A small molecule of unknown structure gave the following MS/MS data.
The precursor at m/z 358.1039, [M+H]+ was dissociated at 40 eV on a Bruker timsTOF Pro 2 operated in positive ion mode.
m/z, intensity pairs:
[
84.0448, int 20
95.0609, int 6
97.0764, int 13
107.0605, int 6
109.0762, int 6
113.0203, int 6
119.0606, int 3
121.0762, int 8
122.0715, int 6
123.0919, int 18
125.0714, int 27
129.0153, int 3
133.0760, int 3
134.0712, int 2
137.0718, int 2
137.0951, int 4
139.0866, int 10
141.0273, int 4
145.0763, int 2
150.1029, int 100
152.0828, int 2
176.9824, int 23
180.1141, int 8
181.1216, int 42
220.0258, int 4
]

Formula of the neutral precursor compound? C15H17F2N3O3S. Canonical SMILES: CCn1cc(C2CN(S(=O)(=O)c3cc(F)ccc3F)CCO2)cn1. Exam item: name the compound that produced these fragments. 4-(2,5-difluorobenzenesulfonyl)-2-(1-ethyl-1H-pyrazol-4-yl)morpholine.
